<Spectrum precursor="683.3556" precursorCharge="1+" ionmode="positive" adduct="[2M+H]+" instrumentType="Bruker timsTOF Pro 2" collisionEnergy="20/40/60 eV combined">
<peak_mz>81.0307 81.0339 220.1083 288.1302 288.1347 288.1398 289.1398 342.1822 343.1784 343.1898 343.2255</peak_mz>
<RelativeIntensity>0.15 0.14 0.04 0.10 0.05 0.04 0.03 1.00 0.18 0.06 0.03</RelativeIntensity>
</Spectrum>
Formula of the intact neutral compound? C19H23N3O3. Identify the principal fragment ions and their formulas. 342.1822 C19H24N3O3+; 288.1347 C15H18N3O3+; 81.0339 C5H5O+. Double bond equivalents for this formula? 10. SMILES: O=C(c1ccnc(OC2CCC2)c1)N1CCN(Cc2ccco2)CC1.
